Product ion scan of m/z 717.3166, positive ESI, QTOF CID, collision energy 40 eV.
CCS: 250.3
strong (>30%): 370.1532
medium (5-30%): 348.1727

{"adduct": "[2M+Na]+", "neutral_mass": "347.1634", "formula": "C21H21N3O2", "fragments": "370.1532 C21H21N3NaO2+"}
